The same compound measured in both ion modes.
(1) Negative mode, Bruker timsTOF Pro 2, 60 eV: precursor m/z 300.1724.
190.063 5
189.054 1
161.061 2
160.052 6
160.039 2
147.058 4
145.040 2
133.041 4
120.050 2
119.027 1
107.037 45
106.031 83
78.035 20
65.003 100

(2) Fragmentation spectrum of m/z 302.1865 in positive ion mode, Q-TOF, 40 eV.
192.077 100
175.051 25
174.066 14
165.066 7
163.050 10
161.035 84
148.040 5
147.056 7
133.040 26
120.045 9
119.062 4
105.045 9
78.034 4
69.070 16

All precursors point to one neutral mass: 301.1797 from 300.1724 as [M-H]-; 301.1792 from 302.1865 as [M+H]+.
formula	C17H23N3O2
fragments	from the [M-H]- precursor, 190.063 C9H8N3O2-, 160.052 C8H6N3O-, 133.041 C7H5N2O-, 78.035 C5H4N-, 65.003 C4HO-
smiles	C(=O)(NC1CCCCCCC1)c1cc(C)nc2onc(C)c12
